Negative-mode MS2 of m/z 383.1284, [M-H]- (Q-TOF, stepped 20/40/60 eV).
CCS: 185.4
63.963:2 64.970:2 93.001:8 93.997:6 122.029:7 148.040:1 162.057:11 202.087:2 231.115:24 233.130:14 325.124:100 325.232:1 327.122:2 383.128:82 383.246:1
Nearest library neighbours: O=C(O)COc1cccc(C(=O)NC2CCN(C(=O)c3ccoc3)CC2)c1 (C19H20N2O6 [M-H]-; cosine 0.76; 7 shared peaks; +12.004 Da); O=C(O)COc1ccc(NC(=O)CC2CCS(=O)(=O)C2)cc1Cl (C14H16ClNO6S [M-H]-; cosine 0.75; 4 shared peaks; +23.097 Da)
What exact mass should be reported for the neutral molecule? 384.1355
Give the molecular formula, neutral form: C17H24N2O6S
Which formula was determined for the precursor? C17H23N2O6S-
Q: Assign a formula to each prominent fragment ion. 325.124 C15H21N2O4S-; 233.130 C13H17N2O2-; 231.115 C13H15N2O2-; 162.057 C9H8NO2-; 122.029 C3H8NO2S-; 93.997 CH4NO2S-; 93.001 C2H5O2S-
Structure, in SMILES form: CCS(=O)(=O)N(C)C1CCN(C(=O)c2cccc(OCC(=O)O)c2)CC1
Compound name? 2-{3-[4-(N-methylethanesulfonamido)piperidine-1-carbonyl]phenoxy}acetic acid
